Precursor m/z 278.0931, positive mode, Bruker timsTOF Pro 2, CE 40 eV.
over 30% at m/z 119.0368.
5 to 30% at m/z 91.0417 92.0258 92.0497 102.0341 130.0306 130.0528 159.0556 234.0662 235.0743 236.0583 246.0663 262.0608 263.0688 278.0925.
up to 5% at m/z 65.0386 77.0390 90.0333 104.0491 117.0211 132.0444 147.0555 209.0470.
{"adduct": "[M+H]+", "precursor_ion": "C16H12N3O2+", "formula": "C16H11N3O2", "rdbe": "13", "groups": "methoxy; nitrile; benzene ring; pyrimidine", "smiles": "COc1cc(C#N)ccc1Oc1ncnc2ccccc12"}
